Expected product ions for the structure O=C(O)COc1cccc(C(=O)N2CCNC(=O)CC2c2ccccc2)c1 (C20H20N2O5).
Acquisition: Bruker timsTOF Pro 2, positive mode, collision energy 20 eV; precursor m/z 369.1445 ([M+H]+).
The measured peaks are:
131.0496 <100> "C9H7O+", 173.1079 <25> "C11H13N2+", 174.0917 <10> "C11H12NO+", 179.0342 <15> "C9H7O4+", 221.0930 <44> "C11H13N2O3+", 222.0767 <16> "C11H12NO4+",
239.1027 <20> "C11H15N2O4+", 369.1440 <28> "C20H21N2O5+"
CCS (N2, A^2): 199.4
